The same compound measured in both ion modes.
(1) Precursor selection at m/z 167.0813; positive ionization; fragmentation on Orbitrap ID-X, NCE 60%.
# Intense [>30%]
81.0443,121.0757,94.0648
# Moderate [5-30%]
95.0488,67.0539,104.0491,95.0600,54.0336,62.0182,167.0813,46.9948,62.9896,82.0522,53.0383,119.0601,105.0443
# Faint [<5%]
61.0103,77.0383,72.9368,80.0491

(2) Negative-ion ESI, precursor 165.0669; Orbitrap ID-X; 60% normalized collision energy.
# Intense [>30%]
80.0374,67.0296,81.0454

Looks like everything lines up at 166.0740 from 167.0813 as [M+H]+; 166.0742 from 165.0669 as [M-H]- neutral.
formula	C8H10N2O2
fragments	from the [M+H]+ precursor, 121.0757 C7H9N2+, 104.0491 C7H6N+, 94.0648 C6H8N+, 81.0443 C4H5N2+, 67.0539 C5H7+
smiles	O=C(O)C1CCn2cncc2C1
